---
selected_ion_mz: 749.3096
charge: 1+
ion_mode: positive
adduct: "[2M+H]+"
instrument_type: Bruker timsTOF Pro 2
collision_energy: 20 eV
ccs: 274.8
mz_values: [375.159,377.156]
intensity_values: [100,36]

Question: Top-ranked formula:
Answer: C19H23ClN4O2
Question: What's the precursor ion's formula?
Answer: C38H47Cl2N8O4+
